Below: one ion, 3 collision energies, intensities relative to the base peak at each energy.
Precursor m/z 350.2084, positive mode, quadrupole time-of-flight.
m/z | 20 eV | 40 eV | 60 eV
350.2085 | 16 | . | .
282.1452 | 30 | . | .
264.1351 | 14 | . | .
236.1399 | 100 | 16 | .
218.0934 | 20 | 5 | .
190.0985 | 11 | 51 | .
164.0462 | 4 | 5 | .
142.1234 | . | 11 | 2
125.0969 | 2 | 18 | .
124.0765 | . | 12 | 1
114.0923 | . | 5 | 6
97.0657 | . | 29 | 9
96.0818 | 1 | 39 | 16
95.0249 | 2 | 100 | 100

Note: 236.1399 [C12H18N3O2+] is the top peak at low CE, replaced by 95.0249 [C4H3N2O+] once the energy is high.
Adduct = [M+H]+
Formula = C18H27N3O4
Smiles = CCOC1CC(NC(=O)c2ccnn2C2CCCC2)(C(=O)O)C1(C)C
